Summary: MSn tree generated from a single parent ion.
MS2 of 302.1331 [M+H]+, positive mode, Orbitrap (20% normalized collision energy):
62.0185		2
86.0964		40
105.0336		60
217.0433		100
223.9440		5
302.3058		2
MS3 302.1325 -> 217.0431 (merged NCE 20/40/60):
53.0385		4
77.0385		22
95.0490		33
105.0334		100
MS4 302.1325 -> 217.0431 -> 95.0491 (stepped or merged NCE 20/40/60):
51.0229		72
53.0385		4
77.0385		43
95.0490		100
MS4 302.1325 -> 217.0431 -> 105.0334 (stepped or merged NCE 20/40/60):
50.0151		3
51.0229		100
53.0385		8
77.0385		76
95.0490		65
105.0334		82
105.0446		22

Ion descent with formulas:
C16H20N3OS+ -(C5H11N)-> C11H9N2OS+ -(C4H4N2S)-> C7H5O+
{"formula": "C16H19N3OS", "name": "N-[5-(piperidin-1-ylmethyl)-1,3-thiazol-2-yl]benzamide", "smiles": "O=C(Nc1ncc(CN2CCCCC2)s1)c1ccccc1"}
